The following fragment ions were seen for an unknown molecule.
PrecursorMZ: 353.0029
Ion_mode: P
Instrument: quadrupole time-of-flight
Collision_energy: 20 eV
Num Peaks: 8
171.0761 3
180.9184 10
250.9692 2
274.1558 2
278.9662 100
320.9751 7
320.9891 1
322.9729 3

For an [M+H]+ ion, the uncharged species has mass 353.0029 - 1.0073 = 351.9956 Da.
Taking C11H13ClN2O5S2 from the 145 candidates at 10 ppm (+0.5 ppm error, RDBE 6).
Observed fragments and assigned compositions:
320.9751 C10H10ClN2O4S2+, loss of methanol (CH4O)
278.9662 C8H8ClN2O3S2+, loss of C3H6O2
180.9184 C4H2ClO2S2+, loss of C7H12N2O3
Product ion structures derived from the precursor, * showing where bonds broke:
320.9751 *C(=O)CC1C(=O)NCCN1S(=O)(=O)c1ccc(Cl)s1
278.9662 *C1C(=O)NCCN1S(=O)(=O)c1ccc(Cl)s1
180.9184 *S(=O)(=O)c1ccc(Cl)s1
Answer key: methyl 2-{1-[(5-chlorothiophen-2-yl)sulfonyl]-3-oxopiperazin-2-yl}acetate (C11H13ClN2O5S2); SMILES COC(=O)CC1C(=O)NCCN1S(=O)(=O)c1ccc(Cl)s1
